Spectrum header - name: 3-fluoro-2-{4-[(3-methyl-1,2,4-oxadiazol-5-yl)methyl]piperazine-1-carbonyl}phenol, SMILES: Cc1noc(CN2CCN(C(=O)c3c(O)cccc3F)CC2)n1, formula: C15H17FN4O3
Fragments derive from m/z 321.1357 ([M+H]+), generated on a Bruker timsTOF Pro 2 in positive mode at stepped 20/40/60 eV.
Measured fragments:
         m/z    INTENSITY
=========================
     70.0652           94
     83.0292           39
     84.0681           35
     99.0920          577
    139.0194          261
    183.1240           26
    237.1039          999
    321.1354           27
